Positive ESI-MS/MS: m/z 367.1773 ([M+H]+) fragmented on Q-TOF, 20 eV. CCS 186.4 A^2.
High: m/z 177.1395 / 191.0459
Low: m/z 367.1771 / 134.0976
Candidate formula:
C20H22N4O3
Main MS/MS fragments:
191.0459 C9H7N2O3+, 177.1395 C11H17N2+
Which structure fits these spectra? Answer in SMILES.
Cc1ccccc1N1CCN(C(=O)Nc2cc(-c3ccoc3C)on2)CC1
